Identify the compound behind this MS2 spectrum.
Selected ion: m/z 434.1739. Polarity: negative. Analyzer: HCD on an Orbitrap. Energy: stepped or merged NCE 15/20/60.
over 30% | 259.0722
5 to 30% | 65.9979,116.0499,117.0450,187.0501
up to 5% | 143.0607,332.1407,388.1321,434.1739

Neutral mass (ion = [M-H]-): 434.1739 + 1.0073 = 435.1812 Da.
Only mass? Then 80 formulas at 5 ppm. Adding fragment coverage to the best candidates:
C21H26FN3O6 +1.4 ppm, 100%
C22H22FN7O2 -1.7 ppm, 99%
C24H25N3O5 +4.0 ppm, 99%
Rather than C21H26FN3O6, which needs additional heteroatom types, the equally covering C24H25N3O5 is selected (+4.0 ppm, RDBE 14).
Formulas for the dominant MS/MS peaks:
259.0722 C13H11N2O4-, loss of C11H13NO
187.0501 C10H7N2O2-, loss of C14H17NO3
143.0607 C9H7N2-, loss of C15H17NO5
116.0499 C8H6N-, loss of C16H18N2O5
Observed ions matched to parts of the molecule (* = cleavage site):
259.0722 *Oc1cc(=O)n(-c2ccccc2)nc1C(=O)OCC
187.0501 *Oc1cc(=O)n(-c2ccccc2)nc1*
Assigned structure CCOC(=O)c1nn(-c2ccccc2)c(=O)cc1OCC(=O)Nc1ccc(C(C)C)cc1; molecular formula C24H25N3O5.
Be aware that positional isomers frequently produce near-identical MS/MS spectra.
